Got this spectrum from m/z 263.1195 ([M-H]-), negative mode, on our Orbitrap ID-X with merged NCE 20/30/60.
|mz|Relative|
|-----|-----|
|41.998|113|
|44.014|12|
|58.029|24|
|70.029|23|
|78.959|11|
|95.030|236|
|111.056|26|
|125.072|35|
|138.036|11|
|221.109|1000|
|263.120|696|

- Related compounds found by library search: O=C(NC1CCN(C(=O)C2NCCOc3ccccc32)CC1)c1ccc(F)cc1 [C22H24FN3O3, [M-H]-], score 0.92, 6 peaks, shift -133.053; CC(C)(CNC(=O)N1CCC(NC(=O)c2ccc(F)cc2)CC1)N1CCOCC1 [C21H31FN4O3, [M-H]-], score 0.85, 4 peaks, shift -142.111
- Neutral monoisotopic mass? 264.1274
- Which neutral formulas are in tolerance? C9H18ClFN6 (+0.9 ppm), C14H17FN2O2 (-2.4 ppm), C9H17F5N2O (+2.5 ppm), C16H21ClO (-5.0 ppm); 9 CHNOPSFCl formulas within 5 ppm
- Predicted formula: C14H17FN2O2
- Key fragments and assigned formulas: 221.109 C12H14FN2O-, 125.072 C6H9N2O-, 95.030 C6H4F-, 41.998 CNO-
- Any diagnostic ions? 41.998 = cyanate
- RDB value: 7
- Give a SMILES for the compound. CC(=O)N1CCC(NC(=O)c2ccc(F)cc2)CC1
